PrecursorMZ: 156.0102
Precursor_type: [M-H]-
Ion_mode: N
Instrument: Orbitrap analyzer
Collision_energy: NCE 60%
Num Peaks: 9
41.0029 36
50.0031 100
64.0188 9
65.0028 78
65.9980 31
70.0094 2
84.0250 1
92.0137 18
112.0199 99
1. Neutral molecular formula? C6H4FNO3
2. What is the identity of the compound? 5-fluoro-4-hydroxypyridine-3-carboxylic acid
3. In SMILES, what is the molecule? O=C(O)c1c[nH]cc(F)c1=O
